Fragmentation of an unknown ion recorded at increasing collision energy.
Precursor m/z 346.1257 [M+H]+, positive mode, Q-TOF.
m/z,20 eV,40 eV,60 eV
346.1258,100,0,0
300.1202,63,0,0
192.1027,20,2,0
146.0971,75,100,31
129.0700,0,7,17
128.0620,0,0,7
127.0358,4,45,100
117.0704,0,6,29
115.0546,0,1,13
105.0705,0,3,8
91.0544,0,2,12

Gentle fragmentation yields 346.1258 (C19H18F2NO3+) as the main ion, while stronger fragmentation makes 127.0358 (C7H5F2+) the main ion.
Q: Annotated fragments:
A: 300.1202 C18H16F2NO+, 129.0700 C10H9+, 127.0358 C7H5F2+, 117.0704 C9H9+, 115.0546 C9H7+, 91.0544 C7H7+
Q: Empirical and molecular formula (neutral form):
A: C19H17F2NO3
Q: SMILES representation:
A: O=C(Cc1cc(F)ccc1F)N1CCC(C(=O)O)(c2ccccc2)C1
